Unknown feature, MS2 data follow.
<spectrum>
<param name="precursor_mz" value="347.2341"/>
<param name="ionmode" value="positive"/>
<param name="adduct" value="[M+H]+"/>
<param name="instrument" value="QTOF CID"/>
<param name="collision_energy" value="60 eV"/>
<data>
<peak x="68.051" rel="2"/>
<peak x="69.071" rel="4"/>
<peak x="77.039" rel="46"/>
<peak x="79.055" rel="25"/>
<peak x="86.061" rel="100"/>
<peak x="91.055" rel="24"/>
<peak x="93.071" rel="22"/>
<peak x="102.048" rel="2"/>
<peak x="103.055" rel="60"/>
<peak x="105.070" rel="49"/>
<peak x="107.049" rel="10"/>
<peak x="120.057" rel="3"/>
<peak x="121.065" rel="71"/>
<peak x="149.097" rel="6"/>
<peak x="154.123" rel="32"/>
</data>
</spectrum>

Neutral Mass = 346.2256
Precursor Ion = C20H31N2O3+
Fragments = 121.065 C8H9O+, 105.070 C8H9+, 103.055 C8H7+, 86.061 C4H8NO+, 77.039 C6H5+
Diagnostic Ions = 91.055 = benzyl/tropylium, 77.039 = phenyl
Formula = C20H30N2O3
Rdbe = 7
Groups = amide, tertiary amine, benzene ring, morpholine
Smiles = CCOc1ccccc1C(C)NC(=O)C1COCCN1C1CCCC1
Name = 4-cyclopentyl-N-[1-(2-ethoxyphenyl)ethyl]morpholine-3-carboxamide
